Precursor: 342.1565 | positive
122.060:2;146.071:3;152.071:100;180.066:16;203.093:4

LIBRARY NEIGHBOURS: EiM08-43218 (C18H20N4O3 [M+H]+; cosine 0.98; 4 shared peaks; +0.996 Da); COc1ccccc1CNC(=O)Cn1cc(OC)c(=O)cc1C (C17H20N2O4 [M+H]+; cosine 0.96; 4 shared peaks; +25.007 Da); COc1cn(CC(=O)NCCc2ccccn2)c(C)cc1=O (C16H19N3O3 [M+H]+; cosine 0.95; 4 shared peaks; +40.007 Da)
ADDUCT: [M+H]+
FORMULA: C17H19N5O3
GROUPS: amide, methoxy, pyridine
SMILES: COc1cn(CC(=O)NCCc2nnc3ccccn23)c(C)cc1=O
INSTRUMENT: Orbitrap ID-X
COLLISION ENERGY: NCE 60
